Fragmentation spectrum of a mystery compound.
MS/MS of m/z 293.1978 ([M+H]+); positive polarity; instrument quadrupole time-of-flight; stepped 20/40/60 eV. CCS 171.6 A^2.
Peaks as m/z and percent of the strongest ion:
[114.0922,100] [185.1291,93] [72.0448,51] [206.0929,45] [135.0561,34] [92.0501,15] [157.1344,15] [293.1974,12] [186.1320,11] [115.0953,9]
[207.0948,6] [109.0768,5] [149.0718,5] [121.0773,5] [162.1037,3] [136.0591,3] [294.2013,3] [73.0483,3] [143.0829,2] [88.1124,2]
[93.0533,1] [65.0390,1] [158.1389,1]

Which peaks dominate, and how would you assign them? 206.0929 C10H12N3O2+; 185.1291 C9H17N2O2+; 157.1344 C8H17N2O+; 135.0561 C7H7N2O+; 114.0922 C6H12NO+; 109.0768 C6H9N2+; 92.0501 C6H6N+; 72.0448 C3H6NO+
Peak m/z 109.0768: C6H9N2+
From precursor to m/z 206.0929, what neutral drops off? C5H13N
Identify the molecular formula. C15H24N4O2
Hydrogen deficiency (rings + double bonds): 6
Tentative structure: CCN(C(=O)N(C)CC(=O)Nc1cccc(C)n1)C(C)C
Which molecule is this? 2-{[ethyl(propan-2-yl)carbamoyl](methyl)amino}-N-(6-methylpyridin-2-yl)acetamide
